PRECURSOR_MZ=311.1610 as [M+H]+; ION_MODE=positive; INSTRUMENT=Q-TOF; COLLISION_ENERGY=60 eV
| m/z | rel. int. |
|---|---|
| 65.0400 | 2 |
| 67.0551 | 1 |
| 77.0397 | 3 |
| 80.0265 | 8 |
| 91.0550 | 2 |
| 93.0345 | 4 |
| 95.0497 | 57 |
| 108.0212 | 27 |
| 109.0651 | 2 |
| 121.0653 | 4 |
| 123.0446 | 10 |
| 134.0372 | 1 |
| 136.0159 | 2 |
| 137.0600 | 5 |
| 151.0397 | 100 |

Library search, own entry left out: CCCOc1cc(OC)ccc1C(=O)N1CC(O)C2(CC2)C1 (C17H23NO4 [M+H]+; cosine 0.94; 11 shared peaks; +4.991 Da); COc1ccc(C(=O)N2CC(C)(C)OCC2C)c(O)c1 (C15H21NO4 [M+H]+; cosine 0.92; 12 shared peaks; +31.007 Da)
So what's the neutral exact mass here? 310.1529
Assigned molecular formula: C15H22N2O5
Determine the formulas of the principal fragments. 151.0397 C8H7O3+, 123.0446 C7H7O2+, 95.0497 C6H7O+
Rings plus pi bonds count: 6
Candidate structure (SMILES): C(O)(CNC(=O)c1ccc(OC)cc1OCC(C)C)C(N)=O
Common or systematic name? 2-hydroxy-3-{[4-methoxy-2-(2-methylpropoxy)phenyl]formamido}propanamide
